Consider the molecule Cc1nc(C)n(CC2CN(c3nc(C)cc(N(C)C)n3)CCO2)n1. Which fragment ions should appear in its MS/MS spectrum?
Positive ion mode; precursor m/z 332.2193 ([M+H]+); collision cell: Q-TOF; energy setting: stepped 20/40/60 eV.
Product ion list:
<x>107.0611 136.0876 154.0981 177.1141 179.1297 191.1296 235.1559 332.2198</x>
<intensity>6.6 21.5 21.4 7.2 63.0 12.7 18.6 100.0</intensity>
